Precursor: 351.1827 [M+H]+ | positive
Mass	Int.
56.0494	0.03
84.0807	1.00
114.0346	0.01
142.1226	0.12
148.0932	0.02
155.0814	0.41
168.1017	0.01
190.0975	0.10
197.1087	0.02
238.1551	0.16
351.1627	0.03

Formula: C17H23FN4O3
Precursor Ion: C17H24FN4O3+
Fragments: 238.1551 C12H20N3O2+, 190.0975 C10H12N3O+, 155.0814 C7H11N2O2+, 84.0807 C5H10N+
Diagnostic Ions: 84.0807 = tetrahydropyridinium (piperidine type)
Smiles: O(c1ncccc1F)C1CCN(C(=O)NC2CCCCNC2=O)CC1
Instrument: Orbitrap ID-X
Collision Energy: 20% (normalized)
